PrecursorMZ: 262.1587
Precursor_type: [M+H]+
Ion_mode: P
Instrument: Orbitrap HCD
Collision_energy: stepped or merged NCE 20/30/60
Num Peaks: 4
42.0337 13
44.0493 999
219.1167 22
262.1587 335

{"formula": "C19H19N", "precursor_ion": "C19H20N+", "fragments": "44.0493 C2H6N+", "class": "Benzenoids > Dibenzocycloheptenes", "smiles": "CN1CCC2=C(C1)c1ccccc1Cc1ccccc12", "name": "Setiptiline"}
